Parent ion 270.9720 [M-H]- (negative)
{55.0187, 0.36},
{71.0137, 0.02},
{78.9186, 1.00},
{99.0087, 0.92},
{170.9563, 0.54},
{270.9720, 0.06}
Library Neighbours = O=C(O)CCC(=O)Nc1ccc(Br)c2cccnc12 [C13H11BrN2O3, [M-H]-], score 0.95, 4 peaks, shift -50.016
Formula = C9H9BrN2O3
Diagnostic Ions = 78.9186 = bromide
Class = Organonitrogen compounds / N-arylamides
Smiles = O=C(O)CCC(=O)Nc1ccc(Br)cn1
Name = Bikinin
Instrument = Orbitrap ID-X, MSn scans merged into one pseudo-MS2
Collision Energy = NCE 15/20/40/60 merged
